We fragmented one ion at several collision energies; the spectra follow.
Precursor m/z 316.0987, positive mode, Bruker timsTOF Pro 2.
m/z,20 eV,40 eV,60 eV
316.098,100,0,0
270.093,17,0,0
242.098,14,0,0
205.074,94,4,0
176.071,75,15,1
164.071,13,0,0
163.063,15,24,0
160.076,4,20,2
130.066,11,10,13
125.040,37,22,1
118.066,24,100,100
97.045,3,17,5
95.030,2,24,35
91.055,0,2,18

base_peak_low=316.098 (C17H15FNO4+); base_peak_high=118.066 (C8H8N+)
Question: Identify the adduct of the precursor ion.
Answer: [M+H]+
Question: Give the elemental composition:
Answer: C17H14FNO4
Question: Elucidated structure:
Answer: O=C(O)C1CN(C(=O)COc2ccc(F)cc2)c2ccccc21
